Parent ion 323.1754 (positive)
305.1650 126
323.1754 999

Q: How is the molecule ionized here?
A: [M+H]+
Q: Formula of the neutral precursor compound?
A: C20H22N2O2
Q: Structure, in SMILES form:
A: Cc1cc(C)cc(C(=O)Nc2cccc(N3CCCCC3=O)c2)c1
Q: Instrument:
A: Orbitrap ID-X
Q: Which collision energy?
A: 20% (normalized)
